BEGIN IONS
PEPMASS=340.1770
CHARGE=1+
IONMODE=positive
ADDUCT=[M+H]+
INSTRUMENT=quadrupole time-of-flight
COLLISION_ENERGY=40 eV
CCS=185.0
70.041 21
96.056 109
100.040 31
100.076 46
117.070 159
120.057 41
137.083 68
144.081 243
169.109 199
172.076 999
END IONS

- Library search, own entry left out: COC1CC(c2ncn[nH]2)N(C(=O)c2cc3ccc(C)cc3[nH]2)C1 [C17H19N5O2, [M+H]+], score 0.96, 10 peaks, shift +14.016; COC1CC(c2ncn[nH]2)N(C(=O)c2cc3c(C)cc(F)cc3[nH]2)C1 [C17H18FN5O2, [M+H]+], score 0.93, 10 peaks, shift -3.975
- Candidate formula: C18H21N5O2
- Identify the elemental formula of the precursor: C18H22N5O2+
- Molecular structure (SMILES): COC1CC(c2ncn[nH]2)N(C(=O)c2cc3c(C)cc(C)cc3[nH]2)C1
